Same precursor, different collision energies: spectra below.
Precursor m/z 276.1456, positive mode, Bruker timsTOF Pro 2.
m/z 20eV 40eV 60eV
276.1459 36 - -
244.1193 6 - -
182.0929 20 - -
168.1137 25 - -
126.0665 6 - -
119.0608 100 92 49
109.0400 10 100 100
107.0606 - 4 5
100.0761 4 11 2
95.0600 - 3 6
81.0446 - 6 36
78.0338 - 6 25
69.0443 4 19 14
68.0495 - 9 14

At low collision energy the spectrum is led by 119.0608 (C7H7N2+); at high energy, 109.0400 (C5H5N2O+) takes over.
Precursor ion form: [M+H]+
Dominant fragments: 182.0929 C8H12N3O2+; 168.1137 C8H14N3O+; 119.0608 C7H7N2+; 109.0400 C5H5N2O+; 100.0761 C5H10NO+; 81.0446 C4H5N2+; 78.0338 C5H4N+; 69.0443 C3H5N2+
Write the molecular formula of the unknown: C13H17N5O2
Assigned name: 4-[(4R)-2-(1H-imidazol-2-yl)-4-methoxypyrrolidine-1-carbonyl]-2-methyl-1H-imidazole
Annotation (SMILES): COC1CC(c2ncc[nH]2)N(C(=O)c2c[nH]c(C)n2)C1
